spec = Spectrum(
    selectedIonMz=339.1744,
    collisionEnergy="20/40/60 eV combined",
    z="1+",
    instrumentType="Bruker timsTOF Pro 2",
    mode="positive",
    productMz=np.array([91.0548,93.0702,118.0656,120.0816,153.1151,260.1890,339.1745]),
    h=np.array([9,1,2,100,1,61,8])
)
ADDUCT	[M+H]+
NEUTRAL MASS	338.1664
PRECURSOR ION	C17H27N2O3S+
FORMULA	C17H26N2O3S
RDBE	6
GROUPS	amide, aniline nitrogen, sulfonamide, benzene ring, long alkyl chain
SMILES	Cc1ccccc1N(CC(=O)N1CCCCCCC1)S(C)(=O)=O
